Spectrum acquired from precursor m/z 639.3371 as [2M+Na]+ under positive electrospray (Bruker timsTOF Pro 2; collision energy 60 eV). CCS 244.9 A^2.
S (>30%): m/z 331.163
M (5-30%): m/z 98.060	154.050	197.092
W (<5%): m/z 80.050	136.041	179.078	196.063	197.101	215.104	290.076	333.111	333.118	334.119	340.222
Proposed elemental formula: C16H24N2O4
SMILES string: O=C1CCC(=O)N1CCC(=O)N1CCOCC12CCCCC2
Proposed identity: 1-(3-{4-oxa-1-azaspiro[5.5]undecan-1-yl}-3-oxopropyl)pyrrolidine-2,5-dione
